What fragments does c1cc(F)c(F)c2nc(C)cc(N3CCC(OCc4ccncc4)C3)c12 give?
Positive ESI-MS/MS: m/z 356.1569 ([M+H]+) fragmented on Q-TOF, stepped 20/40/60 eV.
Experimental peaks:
s (over 30%): 356.158 207.073. m (5 to 30%): 247.105 187.067 179.054. w (up to 5%): 263.100 230.078 221.089 219.074 206.068 193.070 180.062 108.045 92.050.
